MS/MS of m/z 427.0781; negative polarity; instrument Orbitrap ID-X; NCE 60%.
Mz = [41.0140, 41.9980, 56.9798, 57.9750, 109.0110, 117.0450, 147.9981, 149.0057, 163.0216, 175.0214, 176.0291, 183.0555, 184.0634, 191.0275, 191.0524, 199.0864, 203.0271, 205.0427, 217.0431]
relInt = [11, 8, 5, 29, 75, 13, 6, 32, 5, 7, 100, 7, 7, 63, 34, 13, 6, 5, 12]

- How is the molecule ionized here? [M-H]-
- Proposed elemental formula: C21H20N2O4S2
- Structure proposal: COc1ccc(-c2nc(NC(=O)CSc3ccccc3)sc2CCC(=O)O)cc1
